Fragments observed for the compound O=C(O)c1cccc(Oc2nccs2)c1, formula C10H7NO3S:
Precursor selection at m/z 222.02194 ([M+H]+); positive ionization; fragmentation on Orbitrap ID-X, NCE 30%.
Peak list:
(222.02211,381) <C10H8NO3S+>; (204.01152,1000) <C10H6NO2S+>; (194.02718,32) <C9H8NO2S+>; (176.01665,257) <C9H6NOS+>; (121.02844,111) <C7H5O2+>; (102.00082,47) <C3H4NOS+>; (99.98519,34) <C3H2NOS+>; (65.03854,126) <C5H5+>
